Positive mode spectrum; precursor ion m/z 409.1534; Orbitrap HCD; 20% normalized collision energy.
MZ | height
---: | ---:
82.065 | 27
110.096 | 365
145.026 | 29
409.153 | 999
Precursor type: [M+H]+
Candidate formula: C21H20F4N2O2
Which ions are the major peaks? 110.096 C7H12N+
Compound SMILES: C12CCN(CC1)CC2OC(=O)N(Cc1cc(F)c(F)c(F)c1)c1cccc(F)c1
Annotated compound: Tarafenacin
